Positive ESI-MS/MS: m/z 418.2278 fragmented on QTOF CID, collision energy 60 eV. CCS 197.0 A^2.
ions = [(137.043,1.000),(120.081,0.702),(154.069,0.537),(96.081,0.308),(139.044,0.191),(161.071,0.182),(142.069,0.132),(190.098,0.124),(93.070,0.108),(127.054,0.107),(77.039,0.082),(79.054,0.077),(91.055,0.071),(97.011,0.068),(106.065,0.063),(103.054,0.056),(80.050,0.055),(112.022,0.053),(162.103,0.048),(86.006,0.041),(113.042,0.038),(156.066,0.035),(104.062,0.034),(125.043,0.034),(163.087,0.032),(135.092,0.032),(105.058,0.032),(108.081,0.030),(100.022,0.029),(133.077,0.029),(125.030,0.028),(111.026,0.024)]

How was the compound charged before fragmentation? [M+H]+
Give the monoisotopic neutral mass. 417.2198
Write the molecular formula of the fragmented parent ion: C21H32N5O2S+
MS2 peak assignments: 190.098 C10H12N3O+, 161.071 C9H9N2O+, 154.069 C8H12NS+, 142.069 C7H12NS+, 139.044 C7H9NS+, 137.043 C8H9S+, 120.081 C8H10N+, 96.081 C6H10N+
Proposed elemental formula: C21H31N5O2S
Unsaturation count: 9
Q: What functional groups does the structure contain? amide, secondary amine, morpholine, pyrazole, thiazole
Can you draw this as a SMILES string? c1nn2c(c1C(=O)N1CCOCC1)CC(CNCc1cnc(C(C)(C)C)s1)CC2
